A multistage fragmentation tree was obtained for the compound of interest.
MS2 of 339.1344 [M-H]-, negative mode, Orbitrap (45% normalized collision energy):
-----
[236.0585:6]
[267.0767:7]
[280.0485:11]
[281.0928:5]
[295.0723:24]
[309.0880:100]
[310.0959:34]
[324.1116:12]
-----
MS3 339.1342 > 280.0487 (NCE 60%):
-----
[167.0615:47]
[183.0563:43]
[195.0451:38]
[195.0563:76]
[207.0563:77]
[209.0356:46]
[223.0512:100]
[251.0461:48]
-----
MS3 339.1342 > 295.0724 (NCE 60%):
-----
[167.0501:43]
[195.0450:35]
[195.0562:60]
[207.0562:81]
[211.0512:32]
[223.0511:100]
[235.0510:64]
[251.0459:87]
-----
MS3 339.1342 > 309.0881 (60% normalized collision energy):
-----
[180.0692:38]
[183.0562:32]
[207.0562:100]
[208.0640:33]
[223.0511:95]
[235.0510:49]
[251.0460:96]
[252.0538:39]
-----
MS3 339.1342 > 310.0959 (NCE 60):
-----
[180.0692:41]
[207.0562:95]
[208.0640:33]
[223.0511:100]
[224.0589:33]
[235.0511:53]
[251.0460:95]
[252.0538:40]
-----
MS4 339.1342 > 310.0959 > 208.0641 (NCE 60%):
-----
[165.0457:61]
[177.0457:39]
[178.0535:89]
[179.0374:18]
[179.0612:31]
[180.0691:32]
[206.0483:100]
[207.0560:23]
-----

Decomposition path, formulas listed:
C19H19N2O4- -(C3H8)-> C16H11N2O4-
C19H19N2O4- -(C2H6)-> C17H13N2O4-
C19H19N2O4- -(C2H5)-> C17H14N2O4-
- Top-ranked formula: C19H20N2O4
- What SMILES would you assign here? CCOc1ccc(-c2[nH]ncc2-c2ccc(OC)c(OC)c2)c(O)c1
